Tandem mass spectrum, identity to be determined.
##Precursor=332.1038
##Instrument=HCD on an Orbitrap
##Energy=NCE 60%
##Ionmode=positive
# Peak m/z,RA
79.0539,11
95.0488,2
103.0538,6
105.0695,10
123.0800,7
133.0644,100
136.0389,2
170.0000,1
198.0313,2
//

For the [M+H]+ case the neutral comes to 332.1038 - 1.0073 = 331.0965 Da.
Mass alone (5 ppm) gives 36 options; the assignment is C18H18ClNO3, error -3.0 ppm, RDBE 10.
Annotated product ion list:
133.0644 C9H9O+, loss of C9H10ClNO2
123.0800 C8H11O+, loss of C10H8ClNO2
105.0695 C8H9+, loss of C10H10ClNO3
103.0538 C8H7+, loss of C10H12ClNO3
79.0539 C6H7+, loss of C12H12ClNO3
Observed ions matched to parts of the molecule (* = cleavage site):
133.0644 *C(=O)c1ccc(CC)cc1
105.0695 *c1ccc(CC)cc1
103.0538 *c1ccc(CC)cc1
79.0539 *c1ccc(*)cc1
Result: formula C18H18ClNO3, SMILES CCc1ccc(C(=O)Nc2cc3c(cc2Cl)OCCCO3)cc1
